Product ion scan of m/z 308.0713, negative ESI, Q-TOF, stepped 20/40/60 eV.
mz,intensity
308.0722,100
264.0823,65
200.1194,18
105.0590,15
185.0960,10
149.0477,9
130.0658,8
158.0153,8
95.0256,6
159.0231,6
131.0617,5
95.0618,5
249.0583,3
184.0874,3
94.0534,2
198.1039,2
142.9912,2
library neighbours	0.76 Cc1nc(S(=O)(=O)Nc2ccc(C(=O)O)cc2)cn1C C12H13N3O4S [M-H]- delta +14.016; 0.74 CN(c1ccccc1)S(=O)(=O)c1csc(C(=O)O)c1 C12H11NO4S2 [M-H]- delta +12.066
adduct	[M-H]-
neutral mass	309.0783
candidate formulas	C13H15N3O4S (+0.8 ppm), C10H16FN3O5S (-2.9 ppm), C13H18ClF2NOS (+6.5 ppm), C12H18F2NO2PS (+7.1 ppm); 56 CHNOPSFCl formulas within 10 ppm
formula	C13H15N3O4S
fragments	264.0823 C12H14N3O2S-, 149.0477 C8H7NO2-, 105.0590 C7H7N-
neutral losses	CO2 (carbon dioxide) to 264.0823
smiles	Cc1cc(NS(=O)(=O)c2cn(C)c(C)n2)ccc1C(=O)O
name	4-(1,2-dimethyl-1H-imidazole-4-sulfonamido)-2-methylbenzoic acid
